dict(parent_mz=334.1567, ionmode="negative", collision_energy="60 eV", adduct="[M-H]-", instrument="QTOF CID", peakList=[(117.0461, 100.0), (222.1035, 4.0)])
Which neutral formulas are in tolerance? C20H21N3O2 (+1.8 ppm), C13H26FN5S2 (+7.8 ppm), C17H25N3O2S (-8.3 ppm), C17H22F5N (-9.7 ppm), C16H17N9 (+9.8 ppm); 36 CHNOPSFCl formulas within 10 ppm
Formula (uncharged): C20H21N3O2
Please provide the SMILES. O=C(COCC1CC1)Nc1cccc(Cn2cnc3ccccc32)c1
